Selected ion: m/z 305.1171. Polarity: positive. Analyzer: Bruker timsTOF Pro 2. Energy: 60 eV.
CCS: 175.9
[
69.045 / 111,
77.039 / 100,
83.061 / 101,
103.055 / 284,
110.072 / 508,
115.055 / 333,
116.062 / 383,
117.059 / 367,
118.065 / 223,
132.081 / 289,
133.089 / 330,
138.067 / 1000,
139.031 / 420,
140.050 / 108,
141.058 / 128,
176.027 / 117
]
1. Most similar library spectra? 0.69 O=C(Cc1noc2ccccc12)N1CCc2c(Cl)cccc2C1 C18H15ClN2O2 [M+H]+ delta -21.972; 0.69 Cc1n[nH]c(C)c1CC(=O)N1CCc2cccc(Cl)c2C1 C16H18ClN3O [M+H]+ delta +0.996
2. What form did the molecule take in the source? [M+H]+
3. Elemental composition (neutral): C15H17ClN4O
4. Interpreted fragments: 139.031 C8H8Cl+, 138.067 C6H8N3O+, 133.089 C9H11N+, 132.081 C9H10N+, 117.059 C8H7N+, 116.062 C9H8+, 115.055 C9H7+, 110.072 C5H8N3+
5. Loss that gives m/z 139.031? C7H10N4O
6. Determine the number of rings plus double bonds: 9
7. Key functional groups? urea, benzene ring, pyrazole, aryl chloride
8. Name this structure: 7-chloro-N-(1,5-dimethyl-1H-pyrazol-3-yl)-1,2,3,4-tetrahydroisoquinoline-2-carboxamide
9. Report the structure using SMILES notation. Cc1cc(NC(=O)N2CCc3ccc(Cl)cc3C2)nn1C
